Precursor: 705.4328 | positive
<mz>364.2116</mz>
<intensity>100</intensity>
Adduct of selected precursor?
[2M+Na]+
Which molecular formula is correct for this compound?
C19H27N5O
What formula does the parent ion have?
C38H54N10NaO2+
MS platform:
Bruker timsTOF Pro 2
CE:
20/40/60 eV combined
Collision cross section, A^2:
281.5
